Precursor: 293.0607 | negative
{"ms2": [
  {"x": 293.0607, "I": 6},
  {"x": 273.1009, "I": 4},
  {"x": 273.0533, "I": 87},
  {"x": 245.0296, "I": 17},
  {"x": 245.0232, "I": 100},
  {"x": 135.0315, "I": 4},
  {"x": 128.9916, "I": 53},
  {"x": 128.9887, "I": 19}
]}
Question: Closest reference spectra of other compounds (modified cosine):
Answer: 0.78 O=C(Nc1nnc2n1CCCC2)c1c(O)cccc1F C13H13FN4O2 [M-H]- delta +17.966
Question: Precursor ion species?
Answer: [M-H]-
Question: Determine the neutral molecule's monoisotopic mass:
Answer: 294.0684
Question: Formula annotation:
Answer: C13H12ClFN4O
Question: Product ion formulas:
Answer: 273.0533 C13H10ClN4O-; 245.0232 C11H6ClN4O-; 135.0315 C5H3N4O-; 128.9916 C6H3ClF-
Question: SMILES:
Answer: O=C(Nc1nnc2n1CCCC2)c1c(F)cccc1Cl
Question: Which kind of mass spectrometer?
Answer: Bruker timsTOF Pro 2
Question: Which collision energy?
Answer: 20/40 eV combined
Question: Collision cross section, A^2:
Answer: 166.8
